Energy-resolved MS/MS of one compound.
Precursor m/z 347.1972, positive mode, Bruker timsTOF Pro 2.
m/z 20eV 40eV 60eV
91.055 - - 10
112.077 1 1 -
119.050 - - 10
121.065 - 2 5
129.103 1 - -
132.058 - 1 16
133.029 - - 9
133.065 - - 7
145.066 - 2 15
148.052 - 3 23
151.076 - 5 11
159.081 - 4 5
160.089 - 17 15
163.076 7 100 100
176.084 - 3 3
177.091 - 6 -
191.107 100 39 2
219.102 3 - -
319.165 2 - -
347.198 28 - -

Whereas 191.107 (C12H15O2+) is the most intense fragment under gentle conditions, 163.076 (C10H11O2+) prevails under harsh ones.
ADDUCT: [M+H]+
FRAGMENTS: 191.107 C12H15O2+, 163.076 C10H11O2+, 160.089 C11H12O+, 151.076 C9H11O2+, 148.052 C9H8O2+, 145.066 C10H9O+, 132.058 C9H8O+, 119.050 C8H7O+
FORMULA: C19H26N2O4
SMILES: COc1ccc(C2(C(=O)NC3CCC(=O)NC3C)CCC2)cc1OC
